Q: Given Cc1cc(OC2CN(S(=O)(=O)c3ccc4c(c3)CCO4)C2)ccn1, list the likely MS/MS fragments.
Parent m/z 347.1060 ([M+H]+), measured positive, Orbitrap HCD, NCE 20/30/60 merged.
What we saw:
mass/charge	I(rel)	Ion
91.0539	117	C7H7+
119.0492	37	C8H7O+
135.0438	325
137.0595	158
147.0551	641	C8H7N2O+
174.0914	29
183.0111	999	C8H7O3S+
238.0534	399	C11H12NO3S+
292.0643	91
347.1060	348	C17H19N2O4S+
